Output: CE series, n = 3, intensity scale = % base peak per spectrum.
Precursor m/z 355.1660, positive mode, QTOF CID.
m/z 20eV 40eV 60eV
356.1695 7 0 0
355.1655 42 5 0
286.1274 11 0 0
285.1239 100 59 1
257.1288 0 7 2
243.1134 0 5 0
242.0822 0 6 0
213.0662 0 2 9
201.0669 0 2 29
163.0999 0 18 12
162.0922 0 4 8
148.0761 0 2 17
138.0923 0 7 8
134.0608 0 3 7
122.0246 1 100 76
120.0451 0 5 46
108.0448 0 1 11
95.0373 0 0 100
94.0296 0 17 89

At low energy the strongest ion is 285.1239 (C16H17N2O3+), but at high energy 95.0373 (C5H5NO+) outgrows it.
Q: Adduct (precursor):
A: [M+H]+
Q: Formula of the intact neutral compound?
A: C20H22N2O4
Q: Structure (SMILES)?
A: CC1(C)CN(C(=O)c2ccnc(OC3CCOC3)c2)c2ccccc2O1
